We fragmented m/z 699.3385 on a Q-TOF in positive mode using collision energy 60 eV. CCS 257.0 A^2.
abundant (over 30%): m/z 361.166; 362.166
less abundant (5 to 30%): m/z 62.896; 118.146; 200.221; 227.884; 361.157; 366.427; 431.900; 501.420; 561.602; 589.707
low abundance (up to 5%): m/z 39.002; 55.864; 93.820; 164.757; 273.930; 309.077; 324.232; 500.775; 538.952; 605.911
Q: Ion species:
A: [2M+Na]+
Q: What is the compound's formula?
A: C19H22N4O2
Q: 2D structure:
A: O=C(NCc1ccc(N2CCCC2=O)cc1)C1CCn2cncc2C1
Q: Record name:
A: N-{[4-(2-oxopyrrolidin-1-yl)phenyl]methyl}-5H,6H,7H,8H-imidazo[1,5-a]pyridine-7-carboxamide
